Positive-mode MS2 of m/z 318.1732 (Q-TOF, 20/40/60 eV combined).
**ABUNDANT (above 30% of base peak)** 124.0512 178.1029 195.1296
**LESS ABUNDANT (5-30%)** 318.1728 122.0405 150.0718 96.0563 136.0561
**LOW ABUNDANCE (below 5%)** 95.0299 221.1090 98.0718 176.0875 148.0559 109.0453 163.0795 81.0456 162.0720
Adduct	[M+H]+
Neutral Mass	317.1652
Precursor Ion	C16H21FN5O+
Formula	C16H20FN5O
Smiles	Cn1ccc(NC(=O)NC2CCCN(c3ccccc3F)C2)n1
